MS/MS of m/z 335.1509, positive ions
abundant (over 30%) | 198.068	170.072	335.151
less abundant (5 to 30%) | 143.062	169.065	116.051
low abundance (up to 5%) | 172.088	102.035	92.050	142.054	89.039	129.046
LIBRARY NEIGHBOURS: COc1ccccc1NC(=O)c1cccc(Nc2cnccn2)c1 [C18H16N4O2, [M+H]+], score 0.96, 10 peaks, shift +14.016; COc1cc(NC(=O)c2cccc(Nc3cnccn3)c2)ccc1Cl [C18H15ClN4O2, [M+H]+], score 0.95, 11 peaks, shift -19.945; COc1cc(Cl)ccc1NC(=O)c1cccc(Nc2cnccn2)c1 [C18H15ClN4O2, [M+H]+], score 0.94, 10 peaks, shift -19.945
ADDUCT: [M+H]+
FORMULA: C19H18N4O2
FRAGMENTS: 198.068 C11H8N3O+; 172.088 C10H10N3+; 170.072 C10H8N3+; 116.051 C8H6N+; 102.035 C7H4N+; 92.050 C6H6N+
GROUPS: amide; aniline nitrogen; benzene ring
SMILES: CCOc1cccc(NC(=O)c2cccc(Nc3cnccn3)c2)c1
NAME: N-(3-ethoxyphenyl)-3-[(pyrazin-2-yl)amino]benzamide
INSTRUMENT: Bruker timsTOF Pro 2
COLLISION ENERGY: 20/40/60 eV combined
CCS: 174.0
